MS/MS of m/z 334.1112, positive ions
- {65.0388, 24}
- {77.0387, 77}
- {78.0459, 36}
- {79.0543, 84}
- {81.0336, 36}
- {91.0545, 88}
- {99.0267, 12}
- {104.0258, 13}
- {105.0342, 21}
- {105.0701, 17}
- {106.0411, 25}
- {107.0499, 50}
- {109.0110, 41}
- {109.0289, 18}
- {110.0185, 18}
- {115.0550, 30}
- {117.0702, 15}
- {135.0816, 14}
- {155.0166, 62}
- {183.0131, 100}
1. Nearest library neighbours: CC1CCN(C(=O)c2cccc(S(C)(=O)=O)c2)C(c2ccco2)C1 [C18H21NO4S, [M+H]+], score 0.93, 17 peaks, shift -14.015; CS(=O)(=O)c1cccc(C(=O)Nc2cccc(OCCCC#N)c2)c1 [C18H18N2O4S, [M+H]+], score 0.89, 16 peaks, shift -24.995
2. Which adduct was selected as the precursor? [M+H]+
3. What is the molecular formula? C17H19NO4S
4. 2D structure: CS(=O)(=O)c1cccc(C(=O)N2CCCCC2c2ccco2)c1
5. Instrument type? Bruker timsTOF Pro 2
6. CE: 60 eV
7. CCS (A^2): 177.8
